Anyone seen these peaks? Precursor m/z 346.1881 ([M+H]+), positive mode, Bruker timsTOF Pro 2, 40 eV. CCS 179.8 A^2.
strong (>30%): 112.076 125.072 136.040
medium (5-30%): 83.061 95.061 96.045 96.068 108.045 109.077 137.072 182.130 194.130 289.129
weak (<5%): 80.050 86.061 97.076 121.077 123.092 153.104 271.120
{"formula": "C17H23N5O3", "groups": "amide; tertiary amine; morpholine; imidazole", "smiles": "CN1CCOC(CNC(=O)c2ncoc2C2CC2)C1c1cncn1C"}
